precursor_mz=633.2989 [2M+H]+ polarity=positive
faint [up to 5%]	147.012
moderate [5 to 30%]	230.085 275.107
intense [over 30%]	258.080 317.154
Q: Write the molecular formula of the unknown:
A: C14H24N2O4S
Q: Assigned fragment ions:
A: 258.080 C11H16NO4S+; 230.085 C10H16NO3S+
Q: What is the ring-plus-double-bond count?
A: 4
Q: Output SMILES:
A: CC1(C)CN(C(=O)C2(S(C)(=O)=O)CC2)CC(=O)N1C(C)C
Q: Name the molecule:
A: 4-(1-methanesulfonylcyclopropanecarbonyl)-6,6-dimethyl-1-(propan-2-yl)piperazin-2-one
Q: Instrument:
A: Bruker timsTOF Pro 2
Q: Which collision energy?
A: 40 eV
Q: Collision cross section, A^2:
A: 235.1
